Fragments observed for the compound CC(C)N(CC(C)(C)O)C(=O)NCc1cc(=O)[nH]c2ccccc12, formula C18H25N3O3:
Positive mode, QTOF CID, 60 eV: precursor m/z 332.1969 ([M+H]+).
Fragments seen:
tall: 130.0657 [C9H8N+]
medium: 72.0813 [C4H10N+] / 114.1280 [C7H16N+] / 128.0494 [C9H6N+] / 140.0502 [C10H6N+] / 141.0576 [C10H7N+] / 146.0604 [C9H8NO+] / 155.0611 [C10H7N2+] / 159.0686 [C10H9NO+] / 173.0717 [C10H9N2O+] / 183.0556 [C11H7N2O+] / 201.0661 [C11H9N2O2+]
short: 77.0396 [C6H5+] / 103.0550 / 115.0552 / 145.0763 [C9H9N2+] / 156.0454 [C10H6NO+] / 158.0603 [C10H8NO+] / 172.0627 [C10H8N2O+]
Collision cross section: 177.0
